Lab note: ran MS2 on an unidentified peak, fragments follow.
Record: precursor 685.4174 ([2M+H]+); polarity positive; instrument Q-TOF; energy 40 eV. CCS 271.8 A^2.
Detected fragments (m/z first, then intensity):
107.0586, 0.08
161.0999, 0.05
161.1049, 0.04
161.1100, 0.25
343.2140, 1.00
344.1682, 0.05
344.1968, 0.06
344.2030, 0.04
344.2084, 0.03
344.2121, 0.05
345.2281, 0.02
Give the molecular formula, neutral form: C19H26N4O2
Structure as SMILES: CN(C(=O)c1cc(C(C)(C)C)on1)C1CCN(c2ccccn2)CC1
